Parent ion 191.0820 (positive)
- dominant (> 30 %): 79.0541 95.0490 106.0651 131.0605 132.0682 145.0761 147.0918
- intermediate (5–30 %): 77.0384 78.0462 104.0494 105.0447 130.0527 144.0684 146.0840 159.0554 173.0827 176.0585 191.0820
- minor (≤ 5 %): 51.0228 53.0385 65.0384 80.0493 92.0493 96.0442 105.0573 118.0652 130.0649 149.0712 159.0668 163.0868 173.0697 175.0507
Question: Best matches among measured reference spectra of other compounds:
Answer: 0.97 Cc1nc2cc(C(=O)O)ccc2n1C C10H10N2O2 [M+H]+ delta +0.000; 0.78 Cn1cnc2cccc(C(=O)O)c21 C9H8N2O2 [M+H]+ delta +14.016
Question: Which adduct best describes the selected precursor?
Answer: [M+H]+
Question: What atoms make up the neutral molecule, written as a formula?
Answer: C10H10N2O2
Question: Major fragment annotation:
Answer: 159.0554 C9H7N2O+; 147.0918 C9H11N2+; 146.0840 C9H10N2+; 145.0761 C9H9N2+; 132.0682 C8H8N2+; 131.0605 C8H7N2+; 130.0527 C8H6N2+; 77.0384 C6H5+
Question: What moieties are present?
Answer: carboxylic acid; benzene ring; imidazole
Question: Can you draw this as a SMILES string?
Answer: Cc1nc2ccc(C(=O)O)cc2n1C
Question: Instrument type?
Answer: Orbitrap ID-X
Question: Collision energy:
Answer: NCE 60%
